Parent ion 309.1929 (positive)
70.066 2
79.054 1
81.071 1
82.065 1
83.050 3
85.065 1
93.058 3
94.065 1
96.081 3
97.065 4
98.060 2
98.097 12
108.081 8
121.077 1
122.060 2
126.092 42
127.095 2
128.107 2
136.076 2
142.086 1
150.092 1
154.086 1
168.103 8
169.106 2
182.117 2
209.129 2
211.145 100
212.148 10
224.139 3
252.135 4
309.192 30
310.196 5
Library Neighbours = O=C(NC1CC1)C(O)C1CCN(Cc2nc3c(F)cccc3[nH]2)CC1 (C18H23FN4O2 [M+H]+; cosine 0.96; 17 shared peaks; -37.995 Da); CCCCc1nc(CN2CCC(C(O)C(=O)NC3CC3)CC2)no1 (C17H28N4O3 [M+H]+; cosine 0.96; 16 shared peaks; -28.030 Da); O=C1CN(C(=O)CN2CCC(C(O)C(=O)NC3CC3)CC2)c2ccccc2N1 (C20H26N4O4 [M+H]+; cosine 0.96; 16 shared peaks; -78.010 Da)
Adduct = [M+H]+
Candidate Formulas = C12H25FN4O4 (-1.2 ppm), C15H24N4O3 (+2.5 ppm), C13H29N2O4P (-2.8 ppm), C14H29ClN2O3 (-3.4 ppm), C14H28O7 (+6.9 ppm); 14 CHNOPSFCl formulas within 10 ppm
Formula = C15H24N4O3
Fragments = 211.145 C11H19N2O2+; 168.103 C9H14NO2+; 126.092 C7H12NO+; 108.081 C7H10N+; 98.097 C6H12N+
Smiles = CCc1nc(CN2CCC(C(O)C(=O)NC3CC3)CC2)no1
Instrument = Bruker timsTOF Pro 2
Collision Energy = 20/40/60 eV combined
Ccs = 175.3
